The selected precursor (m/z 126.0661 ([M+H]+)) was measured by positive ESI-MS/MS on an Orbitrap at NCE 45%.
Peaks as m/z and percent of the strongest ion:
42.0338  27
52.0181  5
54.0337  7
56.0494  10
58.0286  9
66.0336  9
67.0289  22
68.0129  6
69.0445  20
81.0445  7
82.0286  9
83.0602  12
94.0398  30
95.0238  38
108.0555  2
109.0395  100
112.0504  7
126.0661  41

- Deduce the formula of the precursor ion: C5H8N3O+
- What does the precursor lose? H3N (ammonia) to 109.0395; CH4O (methanol) to 94.0398
- Neutral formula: C5H7N3O
- In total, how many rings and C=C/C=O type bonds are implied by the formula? 4
- What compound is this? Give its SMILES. COc1nccc(N)n1
- Name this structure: 2-methoxypyrimidin-4-amine
